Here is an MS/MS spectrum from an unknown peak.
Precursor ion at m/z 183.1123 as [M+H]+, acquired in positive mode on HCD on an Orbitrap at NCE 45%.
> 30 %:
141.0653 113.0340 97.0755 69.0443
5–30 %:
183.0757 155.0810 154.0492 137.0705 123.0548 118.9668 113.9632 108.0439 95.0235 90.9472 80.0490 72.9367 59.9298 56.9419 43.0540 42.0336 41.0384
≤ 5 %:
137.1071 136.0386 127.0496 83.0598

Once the [M+H]+ adduct is accounted for, M = 183.1123 - 1.0073 = 182.1050 Da.
Note: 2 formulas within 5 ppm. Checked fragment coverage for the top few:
C4H15ClN6 +1.9 ppm, 6%
C9H14N2O2 -2.8 ppm, 85%
For C9H14N2O2, m/z 97.0755 corresponds to C5H9N2+; C4H15ClN6 offers no such fragment.
Highest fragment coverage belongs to C9H14N2O2, which deviates by -2.8 ppm and has RDBE 4.
Interpretation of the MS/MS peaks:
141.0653 C6H9N2O2+, loss of propene (C3H6)
123.0548 C6H7N2O+, loss of C3H8O
113.0340 C4H5N2O2+, loss of C5H10
97.0755 C5H9N2+, loss of C4H6O2
69.0443 C3H5N2+, loss of C6H10O2
Bond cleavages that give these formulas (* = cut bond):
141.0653 *c1nn(CC)cc1C(=O)O
123.0548 *C(=O)c1cn(CC)nc1*
113.0340 *c1nn(*)cc1C(=O)O
97.0755 *c1cn(CC)nc1*
It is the C9H14N2O2 compound drawn as CCn1cc(C(=O)O)c(C(C)C)n1.
